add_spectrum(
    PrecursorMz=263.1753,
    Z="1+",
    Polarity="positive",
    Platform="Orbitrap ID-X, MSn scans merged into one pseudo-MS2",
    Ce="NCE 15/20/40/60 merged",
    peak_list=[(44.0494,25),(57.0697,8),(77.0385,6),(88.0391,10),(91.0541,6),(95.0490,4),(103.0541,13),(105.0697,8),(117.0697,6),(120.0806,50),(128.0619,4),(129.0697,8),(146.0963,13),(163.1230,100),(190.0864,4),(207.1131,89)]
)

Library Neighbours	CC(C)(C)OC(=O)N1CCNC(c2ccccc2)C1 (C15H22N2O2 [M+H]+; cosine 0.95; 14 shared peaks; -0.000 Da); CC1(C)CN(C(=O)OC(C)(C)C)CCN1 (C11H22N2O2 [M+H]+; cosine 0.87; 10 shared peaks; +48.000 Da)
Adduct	[M+H]+
Candidate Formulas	C15H22N2O2 (-0.4 ppm), C10H23ClN6 (+2.9 ppm), C8H22N8S (-3.0 ppm), C12H23FN2O3 (-4.8 ppm)
Formula	C15H22N2O2
Precursor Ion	C15H23N2O2+
Neutral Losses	C4H8 (butene) to 207.1131; C5H8O2 (a Boc group, as isobutene + CO2) to 163.1230
Smiles	CC(C)(C)OC(=O)N1CCNCC1c1ccccc1
